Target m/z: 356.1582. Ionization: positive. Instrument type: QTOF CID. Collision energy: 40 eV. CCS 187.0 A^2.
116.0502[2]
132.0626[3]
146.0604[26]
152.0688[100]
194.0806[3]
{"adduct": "[M+H]+", "neutral_mass": "355.1508", "candidate_formulas": "C9H22ClF4N7O (-0.4 ppm), C17H20F3N3O2 (+0.5 ppm), C14H27ClFN3O2S (+3.6 ppm), C16H22FN3O5 (-9.6 ppm); 58 CHNOPSFCl formulas within 10 ppm", "formula": "C17H20F3N3O2", "fragments": "152.0688 C6H9F3N+; 146.0604 C9H8NO+; 132.0626 C6H8F2N+", "rdbe": "8", "name": "4-({[1-acetyl-6-(trifluoromethyl)piperidin-3-yl]amino}methyl)-2-methoxybenzonitrile", "smiles": "COc1cc(CNC2CCC(C(F)(F)F)N(C(C)=O)C2)ccc1C#N"}
